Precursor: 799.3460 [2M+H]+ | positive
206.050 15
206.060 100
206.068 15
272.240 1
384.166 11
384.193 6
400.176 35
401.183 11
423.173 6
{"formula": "C23H21N5O2", "precursor_ion": "C46H43N10O4+", "smiles": "N#Cc1ccccc1-c1ccccc1C(=O)N1CCCC(c2n[nH]cc2C(N)=O)C1", "instrument": "Bruker timsTOF Pro 2", "collision_energy": "60 eV", "ccs": "271.1"}
